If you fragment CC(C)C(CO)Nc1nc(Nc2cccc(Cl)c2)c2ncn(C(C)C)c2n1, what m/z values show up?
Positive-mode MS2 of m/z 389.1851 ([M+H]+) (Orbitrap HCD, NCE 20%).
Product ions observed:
{"productMz": [261.0650, 303.1122, 347.1371, 389.1849],
 "y": [3, 10, 2, 100],
 "ion": ["C11H10ClN6+", "C14H16ClN6+", "C16H20ClN6O+", "C19H26ClN6O+"]}
